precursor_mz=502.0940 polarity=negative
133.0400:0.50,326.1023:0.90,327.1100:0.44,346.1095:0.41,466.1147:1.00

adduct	[M+Cl]-
formula	C20H20F3N5O3S
fragments	466.1147 C20H19F3N5O3S-
neutral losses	ClH (hydrogen chloride) to 466.1147
smiles	N(c1ccc(O)cc1)c1ncc(C(F)(F)F)c(NCc2cccc(N(C)S(C)(=O)=O)c2)n1
instrument	Orbitrap ID-X
collision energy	merged NCE 15/20/60
